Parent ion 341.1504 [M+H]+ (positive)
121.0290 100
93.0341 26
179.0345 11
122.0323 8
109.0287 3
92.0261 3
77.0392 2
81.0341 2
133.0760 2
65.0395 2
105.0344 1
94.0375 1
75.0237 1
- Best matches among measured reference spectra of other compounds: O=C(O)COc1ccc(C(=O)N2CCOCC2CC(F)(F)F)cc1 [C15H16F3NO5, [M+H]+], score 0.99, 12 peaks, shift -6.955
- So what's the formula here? C19H20N2O4
- Product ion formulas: 179.0345 C9H7O4+, 121.0290 C7H5O2+, 93.0341 C6H5O+
- Please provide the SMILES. CN1CCCN(C(=O)c2ccc(OCC(=O)O)cc2)c2ccccc21
- Which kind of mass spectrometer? Bruker timsTOF Pro 2
- Energy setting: 60 eV
- Collision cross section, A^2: 182.7
